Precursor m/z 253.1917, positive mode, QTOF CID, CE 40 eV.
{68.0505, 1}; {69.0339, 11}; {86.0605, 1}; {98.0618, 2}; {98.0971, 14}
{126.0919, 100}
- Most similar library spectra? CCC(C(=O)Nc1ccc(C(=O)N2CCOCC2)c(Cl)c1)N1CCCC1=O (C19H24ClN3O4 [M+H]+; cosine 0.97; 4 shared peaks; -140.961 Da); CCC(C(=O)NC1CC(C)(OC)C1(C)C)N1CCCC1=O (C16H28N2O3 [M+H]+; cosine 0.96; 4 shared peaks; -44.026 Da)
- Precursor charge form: [M+H-H2O]+
- Formulas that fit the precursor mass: C14H26N2O3 (+2.4 ppm), C12H23FN6 (-6.8 ppm), C14H26F4 (-7.7 ppm); 4 CHNOPSFCl formulas within 10 ppm
- Formula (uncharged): C14H26N2O3
- Ion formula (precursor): C14H25N2O2+
- Which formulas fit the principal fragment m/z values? 126.0919 C7H12NO+, 98.0971 C6H12N+, 69.0339 C4H5O+
- Elucidated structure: CCC(C(=O)NC(CO)CC(C)C)N1CCCC1=O
